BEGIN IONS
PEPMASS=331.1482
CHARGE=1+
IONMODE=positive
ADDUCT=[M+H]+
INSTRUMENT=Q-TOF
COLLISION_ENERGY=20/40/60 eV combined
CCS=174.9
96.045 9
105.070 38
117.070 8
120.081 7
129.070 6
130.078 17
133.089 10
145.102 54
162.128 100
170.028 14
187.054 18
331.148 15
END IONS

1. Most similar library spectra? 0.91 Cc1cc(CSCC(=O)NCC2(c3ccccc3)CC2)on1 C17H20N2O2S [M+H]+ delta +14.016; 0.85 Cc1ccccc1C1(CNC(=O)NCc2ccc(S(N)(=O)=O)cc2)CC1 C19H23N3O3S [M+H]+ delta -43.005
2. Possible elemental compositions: C18H22N2O2S (+2.2 ppm), C13H28FO4PS (-6.3 ppm), C18H19FN2O3 (+8.9 ppm); 59 CHNOPSFCl formulas within 10 ppm
3. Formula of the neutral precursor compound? C18H22N2O2S
4. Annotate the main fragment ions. 170.028 C7H8NO2S+, 162.128 C11H16N+, 145.102 C11H13+, 130.078 C10H10+, 105.070 C8H9+
5. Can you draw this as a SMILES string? Cc1ccc(C(NC(=O)CSCc2cc(C)no2)C2CC2)cc1
6. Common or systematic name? N-[cyclopropyl(4-methylphenyl)methyl]-2-{[(3-methyl-1,2-oxazol-5-yl)methyl]sulfanyl}acetamide
